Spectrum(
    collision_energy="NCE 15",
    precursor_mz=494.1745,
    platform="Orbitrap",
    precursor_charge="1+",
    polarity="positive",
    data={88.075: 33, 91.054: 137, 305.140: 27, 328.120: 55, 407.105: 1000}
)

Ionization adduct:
[M+H]+
Neutral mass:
493.1671
Candidate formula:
C26H27N3O5S
Key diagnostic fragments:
91.054 = benzyl/tropylium
Structural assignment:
CS(=O)(=O)N(Cc1ccccc1)c1ccccc1C(=O)Nc1ccccc1C(=O)N1CCOCC1
